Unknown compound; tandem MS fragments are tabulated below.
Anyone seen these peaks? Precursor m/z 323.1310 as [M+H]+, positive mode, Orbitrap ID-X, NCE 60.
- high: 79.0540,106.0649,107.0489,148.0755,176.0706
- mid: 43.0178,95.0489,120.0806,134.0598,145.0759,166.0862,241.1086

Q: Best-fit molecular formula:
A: C15H16F2N4O2
Q: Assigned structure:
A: CC(=O)Nc1cc(C(=O)Nc2cnn(C)c2C(F)F)ccc1C
